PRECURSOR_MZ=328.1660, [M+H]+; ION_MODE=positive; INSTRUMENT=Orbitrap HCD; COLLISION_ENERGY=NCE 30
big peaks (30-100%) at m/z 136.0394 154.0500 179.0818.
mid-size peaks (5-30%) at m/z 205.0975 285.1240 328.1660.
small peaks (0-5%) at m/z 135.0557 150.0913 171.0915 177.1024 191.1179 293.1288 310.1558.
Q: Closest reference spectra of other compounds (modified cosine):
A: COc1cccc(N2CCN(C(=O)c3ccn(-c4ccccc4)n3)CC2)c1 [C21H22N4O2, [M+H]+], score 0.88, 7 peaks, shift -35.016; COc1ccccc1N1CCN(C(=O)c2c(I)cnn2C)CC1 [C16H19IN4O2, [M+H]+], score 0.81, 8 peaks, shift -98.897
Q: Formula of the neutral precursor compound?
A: C18H21N3O3
Q: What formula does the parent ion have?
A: C18H22N3O3+
Q: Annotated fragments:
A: 285.1240 C16H17N2O3+, 205.0975 C11H13N2O2+, 179.0818 C9H11N2O2+, 136.0394 C7H6NO2+
Q: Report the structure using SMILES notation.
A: COc1ccccc1N1CCN(C(=O)c2cccn(C)c2=O)CC1
